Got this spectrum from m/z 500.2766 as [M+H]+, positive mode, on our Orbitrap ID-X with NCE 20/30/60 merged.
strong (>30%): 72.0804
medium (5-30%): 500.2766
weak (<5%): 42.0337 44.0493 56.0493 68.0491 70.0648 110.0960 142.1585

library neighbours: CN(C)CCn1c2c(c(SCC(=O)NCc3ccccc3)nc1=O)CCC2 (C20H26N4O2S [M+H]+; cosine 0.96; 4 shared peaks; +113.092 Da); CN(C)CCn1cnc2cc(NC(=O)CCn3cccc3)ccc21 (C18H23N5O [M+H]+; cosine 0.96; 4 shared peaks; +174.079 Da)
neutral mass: 499.2696
candidate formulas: C28H33N7O2 (-0.5 ppm), C22H44Cl2FN5S (+2.9 ppm), C24H41ClF3NO4 (+3.4 ppm); 75 CHNOPSFCl formulas within 5 ppm
formula: C28H33N7O2
fragments: 72.0804 C4H10N+, 70.0648 C4H8N+
class: Indoles and derivatives / N-alkylindoles
groups: amide; methoxy; tertiary amine; aniline nitrogen; benzene ring; indole; pyrimidine
smiles: C=CC(=O)Nc1cc(Nc2nccc(-c3cn(C)c4ccccc34)n2)c(OC)cc1N(C)CCN(C)C
name: osimertinib
